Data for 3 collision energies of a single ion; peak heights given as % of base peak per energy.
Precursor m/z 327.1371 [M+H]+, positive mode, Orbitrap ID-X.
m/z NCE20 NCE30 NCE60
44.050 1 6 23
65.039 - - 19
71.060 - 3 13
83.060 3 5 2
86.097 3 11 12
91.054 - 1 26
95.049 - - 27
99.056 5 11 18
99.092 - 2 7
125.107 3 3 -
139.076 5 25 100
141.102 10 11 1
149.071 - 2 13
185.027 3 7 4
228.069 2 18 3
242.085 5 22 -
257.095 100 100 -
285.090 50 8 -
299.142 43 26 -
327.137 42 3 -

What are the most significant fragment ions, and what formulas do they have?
299.142 C14H23N2O3S+; 285.090 C12H17N2O4S+; 257.095 C11H17N2O3S+; 242.085 C11H16NO3S+; 228.069 C10H14NO3S+; 141.102 C7H13N2O+; 99.056 C4H7N2O+; 95.049 C6H7O+
Deduce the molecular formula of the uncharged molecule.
C15H22N2O4S
Assigned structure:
CCOc1cccc(S(=O)(=O)N2CCN(C(C)C)C(=O)C2)c1
